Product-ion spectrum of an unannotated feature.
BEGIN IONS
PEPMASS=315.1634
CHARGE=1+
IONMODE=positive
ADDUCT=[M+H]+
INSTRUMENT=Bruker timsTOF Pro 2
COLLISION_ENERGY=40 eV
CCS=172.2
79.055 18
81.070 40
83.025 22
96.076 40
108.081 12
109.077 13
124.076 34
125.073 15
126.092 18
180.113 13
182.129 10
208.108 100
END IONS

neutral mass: 314.1554
precursor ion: C14H21F2N4O2+
fragments: 208.108 C10H14N3O2+, 124.076 C7H10NO+, 81.070 C6H9+
formula: C14H20F2N4O2
rdbe: 6
groups: urea, piperidine
smiles: Cc1noc(CC2CCCN(C(=O)NC3CC(F)(F)C3)C2)n1
name: N-(3,3-difluorocyclobutyl)-3-[(3-methyl-1,2,4-oxadiazol-5-yl)methyl]piperidine-1-carboxamide
